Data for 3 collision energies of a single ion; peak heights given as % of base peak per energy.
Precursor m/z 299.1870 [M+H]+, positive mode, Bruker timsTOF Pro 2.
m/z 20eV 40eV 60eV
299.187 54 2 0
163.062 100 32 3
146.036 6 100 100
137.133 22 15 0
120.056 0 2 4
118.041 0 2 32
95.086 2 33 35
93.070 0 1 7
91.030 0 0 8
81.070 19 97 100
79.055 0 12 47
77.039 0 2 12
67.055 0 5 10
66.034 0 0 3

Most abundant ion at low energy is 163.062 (C7H7N4O+); at high energy it is 81.070 (C6H9+).
Question: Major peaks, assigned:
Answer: 163.062 C7H7N4O+, 146.036 C7H4N3O+, 137.133 C10H17+, 118.041 C6H4N3+, 95.086 C7H11+, 81.070 C6H9+, 79.055 C6H7+, 67.055 C5H7+
Question: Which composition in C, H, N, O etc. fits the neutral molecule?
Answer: C17H22N4O
Question: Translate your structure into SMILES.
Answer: CC1(C)C2CCC1(C)C(NC(=O)c1cn3cccnc3n1)C2
